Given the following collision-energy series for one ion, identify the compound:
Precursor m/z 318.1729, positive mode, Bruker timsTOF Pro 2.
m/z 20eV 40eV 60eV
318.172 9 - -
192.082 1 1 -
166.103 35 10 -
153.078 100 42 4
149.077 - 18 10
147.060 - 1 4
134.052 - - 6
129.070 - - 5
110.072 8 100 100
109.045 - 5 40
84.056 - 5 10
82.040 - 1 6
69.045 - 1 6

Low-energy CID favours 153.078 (C6H9N4O+), whereas high-energy CID favours 110.072 (C5H8N3+).
1. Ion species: [M+H]+
2. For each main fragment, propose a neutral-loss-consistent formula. 166.103 C10H13FN+; 153.078 C6H9N4O+; 149.077 C10H10F+; 110.072 C5H8N3+; 109.045 C7H6F+
3. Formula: C16H20FN5O
4. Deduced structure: CC(NC(=O)N1CCC(c2cccc(F)c2)C1)c1nncn1C
